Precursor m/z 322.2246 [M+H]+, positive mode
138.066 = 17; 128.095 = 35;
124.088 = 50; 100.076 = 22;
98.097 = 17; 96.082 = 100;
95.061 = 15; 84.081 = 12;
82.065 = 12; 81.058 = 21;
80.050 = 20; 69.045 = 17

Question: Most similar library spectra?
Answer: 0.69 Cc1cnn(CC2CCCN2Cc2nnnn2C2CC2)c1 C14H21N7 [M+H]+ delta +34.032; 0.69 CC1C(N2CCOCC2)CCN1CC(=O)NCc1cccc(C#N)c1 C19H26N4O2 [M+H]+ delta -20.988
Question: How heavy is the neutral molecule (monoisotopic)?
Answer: 321.2165
Question: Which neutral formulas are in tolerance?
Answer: C14H32N3O3P (-2.5 ppm), C16H27N5O2 (+2.6 ppm), C16H35NOS2 (+4.1 ppm), C21H27N3 (-9.9 ppm); 10 CHNOPSFCl formulas within 10 ppm
Question: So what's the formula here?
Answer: C16H27N5O2
Question: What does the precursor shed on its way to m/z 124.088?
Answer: C10H18N2O2
Question: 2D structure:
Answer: C1CN(C2CN(CC(=O)Nc3c(C)n[nH]c3C)CC2C)CCO1
Question: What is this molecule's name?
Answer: N-(3,5-dimethyl-1H-pyrazol-4-yl)-2-[3-methyl-4-(morpholin-4-yl)pyrrolidin-1-yl]acetamide
Question: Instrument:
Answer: Bruker timsTOF Pro 2
Question: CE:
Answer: 60 eV
Question: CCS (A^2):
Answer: 177.2
